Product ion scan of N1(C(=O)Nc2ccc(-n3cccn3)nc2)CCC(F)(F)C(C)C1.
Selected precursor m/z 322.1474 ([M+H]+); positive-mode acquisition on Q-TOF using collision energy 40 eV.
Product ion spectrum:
- strong (30-100%): 187.0621
- medium (5-30%): 117.0581; 160.0519; 119.0247
- weak (0-5%): 159.0556; 158.0481; 133.0405; 131.0611
CCS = 177.2
